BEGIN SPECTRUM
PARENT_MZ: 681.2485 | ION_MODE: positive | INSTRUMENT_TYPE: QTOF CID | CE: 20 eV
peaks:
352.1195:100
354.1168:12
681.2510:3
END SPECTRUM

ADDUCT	[2M+Na]+
NEUTRAL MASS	329.1295
FORMULA	C18H20ClN3O
